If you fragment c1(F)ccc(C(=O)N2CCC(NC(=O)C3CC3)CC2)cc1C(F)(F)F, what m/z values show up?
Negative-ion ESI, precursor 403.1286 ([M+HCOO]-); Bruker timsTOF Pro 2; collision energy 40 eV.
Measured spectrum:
337.117 = 100 [C17H16F3N2O2-] / 357.123 = 25 [C17H17F4N2O2-] / 84.045 = 19 [C4H6NO-] / 180.027 = 12 [C9H4F2NO-] / 298.108 = 10 / 214.050 = 8 / 297.087 = 7
